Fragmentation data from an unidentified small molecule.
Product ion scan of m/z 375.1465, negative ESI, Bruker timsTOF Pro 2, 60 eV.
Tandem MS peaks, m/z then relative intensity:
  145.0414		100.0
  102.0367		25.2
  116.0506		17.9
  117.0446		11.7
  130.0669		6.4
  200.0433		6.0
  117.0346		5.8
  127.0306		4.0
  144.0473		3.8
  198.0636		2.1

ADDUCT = [M-H]-
FORMULA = C21H20N4O3
SMILES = c12ccccc1c(C(=O)NC(C)C(=O)N1c3ccccc3CC1C)n[nH]c2=O
